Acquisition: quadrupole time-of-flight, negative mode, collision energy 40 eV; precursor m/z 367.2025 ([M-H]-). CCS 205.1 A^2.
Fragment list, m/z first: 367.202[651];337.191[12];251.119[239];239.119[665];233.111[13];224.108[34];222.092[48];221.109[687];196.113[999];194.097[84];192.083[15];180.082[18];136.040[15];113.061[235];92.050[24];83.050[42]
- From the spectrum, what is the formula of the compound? C22H28N2O3
- Which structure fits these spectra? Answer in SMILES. Cc1cccc(Nc2ccccc2C(=O)NCC2(CO)CCOCC2)c1C
